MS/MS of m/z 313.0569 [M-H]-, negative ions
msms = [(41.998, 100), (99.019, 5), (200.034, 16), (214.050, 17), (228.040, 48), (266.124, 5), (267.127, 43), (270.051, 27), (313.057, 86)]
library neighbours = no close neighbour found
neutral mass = 314.0651
formula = C14H10N4O5
diagnostic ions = 41.998 = cyanate
class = Organoheterocyclic compounds > Azolidines > Imidazolidines
smiles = O=C1CN(N=Cc2ccc(-c3ccc([N+](=O)[O-])cc3)o2)C(=O)N1
name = dantrolene
instrument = Orbitrap ID-X
collision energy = NCE 20
